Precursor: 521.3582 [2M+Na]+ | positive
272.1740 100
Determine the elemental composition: C14H23N3O. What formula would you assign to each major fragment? 272.1740 C14H23N3NaO+. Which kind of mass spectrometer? Bruker timsTOF Pro 2. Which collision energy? stepped 20/40/60 eV. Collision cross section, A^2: 229.0.
